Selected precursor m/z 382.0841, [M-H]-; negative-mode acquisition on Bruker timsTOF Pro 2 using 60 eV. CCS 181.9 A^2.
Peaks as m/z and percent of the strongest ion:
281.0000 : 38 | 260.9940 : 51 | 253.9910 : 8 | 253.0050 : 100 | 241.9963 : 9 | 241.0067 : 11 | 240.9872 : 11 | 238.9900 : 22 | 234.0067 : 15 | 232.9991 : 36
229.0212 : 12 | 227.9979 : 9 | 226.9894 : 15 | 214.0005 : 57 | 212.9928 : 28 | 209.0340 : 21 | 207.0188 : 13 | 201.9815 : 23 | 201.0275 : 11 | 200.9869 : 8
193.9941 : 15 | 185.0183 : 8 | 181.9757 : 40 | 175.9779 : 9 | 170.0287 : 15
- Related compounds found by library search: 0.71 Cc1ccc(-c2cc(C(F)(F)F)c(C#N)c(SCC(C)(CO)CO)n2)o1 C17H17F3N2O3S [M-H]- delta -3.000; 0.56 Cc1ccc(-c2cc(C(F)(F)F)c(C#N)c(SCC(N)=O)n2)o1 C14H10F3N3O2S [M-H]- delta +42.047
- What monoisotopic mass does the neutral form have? 383.0915
- Which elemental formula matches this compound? C17H16F3N3O2S
- Output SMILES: CCCNC(=O)CSc1nc(-c2ccc(C)o2)cc(C(F)(F)F)c1C#N
